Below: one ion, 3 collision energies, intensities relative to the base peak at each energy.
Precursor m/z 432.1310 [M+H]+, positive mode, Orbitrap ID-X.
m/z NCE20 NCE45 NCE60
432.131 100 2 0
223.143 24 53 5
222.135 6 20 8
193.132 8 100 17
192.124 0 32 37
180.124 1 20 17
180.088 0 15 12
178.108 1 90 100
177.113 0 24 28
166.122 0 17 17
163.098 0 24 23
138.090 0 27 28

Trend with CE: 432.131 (C17H21F3N5O3S+) dominant early, 178.108 (C8H12N5+) dominant late.
Fragments	222.135 C10H16N5O+, 193.132 C9H15N5+, 192.124 C9H14N5+, 180.124 C8H14N5+, 178.108 C8H12N5+, 177.113 C9H13N4+, 163.098 C8H11N4+, 138.090 C6H10N4+
Formula	C17H20F3N5O3S
Smiles	CN(C)c1nc(N2CCOCC2)ncc1NS(=O)(=O)c1cccc(C(F)(F)F)c1
